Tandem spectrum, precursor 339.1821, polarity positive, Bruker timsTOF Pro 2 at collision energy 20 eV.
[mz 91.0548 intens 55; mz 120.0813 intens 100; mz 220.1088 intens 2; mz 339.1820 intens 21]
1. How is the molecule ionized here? [M+H]+
2. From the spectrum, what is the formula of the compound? C19H22N4O2
3. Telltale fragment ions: 91.0548 = benzyl/tropylium
4. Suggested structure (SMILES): C12CN(Cc3ccccc3)CC1C2NC(=O)c1ccc(=O)n(CC)n1
